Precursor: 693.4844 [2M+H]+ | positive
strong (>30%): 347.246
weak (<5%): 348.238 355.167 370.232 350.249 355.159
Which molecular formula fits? C19H30N4O2
Instrument: Bruker timsTOF Pro 2
Collision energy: 20 eV
